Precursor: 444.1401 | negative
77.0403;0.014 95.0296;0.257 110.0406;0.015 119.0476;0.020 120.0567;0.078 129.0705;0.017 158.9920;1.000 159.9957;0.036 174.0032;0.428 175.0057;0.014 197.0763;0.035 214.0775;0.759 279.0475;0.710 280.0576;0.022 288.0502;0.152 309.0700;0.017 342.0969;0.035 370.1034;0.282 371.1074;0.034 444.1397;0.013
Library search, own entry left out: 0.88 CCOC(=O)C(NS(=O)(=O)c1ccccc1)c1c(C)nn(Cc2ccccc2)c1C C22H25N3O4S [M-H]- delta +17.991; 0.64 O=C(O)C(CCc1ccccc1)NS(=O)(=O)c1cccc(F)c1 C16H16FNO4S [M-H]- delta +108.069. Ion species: [M-H]-. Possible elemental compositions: C22H24FN3O4S (+0.5 ppm), C15H25ClN9O3P (-7.4 ppm), C13H26ClF5N5O2P (+9.2 ppm), C13H25ClF5N5O4 (-9.3 ppm); 222 CHNOPSFCl formulas within 10 ppm. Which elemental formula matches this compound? C22H24FN3O4S. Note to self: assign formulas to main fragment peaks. 370.1034 C19H17FN3O2S-; 174.0032 C6H5FNO2S-; 158.9920 C6H4FO2S-; 95.0296 C6H4F-. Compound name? ethyl 2-(1-benzyl-3,5-dimethyl-1H-pyrazol-4-yl)-2-(4-fluorobenzenesulfonamido)acetate. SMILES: CCOC(=O)C(NS(=O)(=O)c1ccc(F)cc1)c1c(C)nn(Cc2ccccc2)c1C. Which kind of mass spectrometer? Bruker timsTOF Pro 2. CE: 40 eV. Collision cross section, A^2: 216.1.
